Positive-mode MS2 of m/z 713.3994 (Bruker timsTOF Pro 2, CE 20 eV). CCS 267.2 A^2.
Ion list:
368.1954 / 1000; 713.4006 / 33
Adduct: [2M+Na]+
Formula: C19H27N3O3
Precursor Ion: C38H54N6NaO6+
